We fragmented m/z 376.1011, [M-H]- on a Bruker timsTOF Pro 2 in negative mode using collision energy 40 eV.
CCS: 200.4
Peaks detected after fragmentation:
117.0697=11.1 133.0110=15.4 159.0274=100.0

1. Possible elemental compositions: C22H19NO3S (-0.5 ppm), C20H18F3NOS (+6.0 ppm), C14H20FN3O6S (+7.1 ppm), C10H19N9O3S2 (+8.4 ppm); 119 CHNOPSFCl formulas within 10 ppm
2. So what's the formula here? C22H19NO3S
3. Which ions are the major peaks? 159.0274 C10H7S-; 117.0697 C9H9-
4. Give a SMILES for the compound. O=C(O)C1CN(C(=O)c2sccc2-c2ccccc2)CC1c1ccccc1
5. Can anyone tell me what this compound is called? (3S,4R)-4-phenyl-1-(3-phenylthiophene-2-carbonyl)pyrrolidine-3-carboxylic acid
